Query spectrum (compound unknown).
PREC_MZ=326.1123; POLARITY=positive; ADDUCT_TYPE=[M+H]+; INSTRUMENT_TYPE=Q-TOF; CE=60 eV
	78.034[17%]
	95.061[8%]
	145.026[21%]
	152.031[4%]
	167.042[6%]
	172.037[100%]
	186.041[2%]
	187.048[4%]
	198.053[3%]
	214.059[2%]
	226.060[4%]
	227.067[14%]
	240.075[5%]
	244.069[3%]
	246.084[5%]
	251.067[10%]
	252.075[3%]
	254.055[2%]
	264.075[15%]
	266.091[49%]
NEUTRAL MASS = 325.1038
PRECURSOR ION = C15H15F3N3O2+
FORMULA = C15H14F3N3O2
GROUPS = ester, methoxy, benzene ring, trifluoromethyl
SMILES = COC(=O)C1CCn2c(nnc2-c2cccc(C(F)(F)F)c2)C1
NAME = methyl 3-[3-(trifluoromethyl)phenyl]-5H,6H,7H,8H-[1,2,4]triazolo[4,3-a]pyridine-7-carboxylate
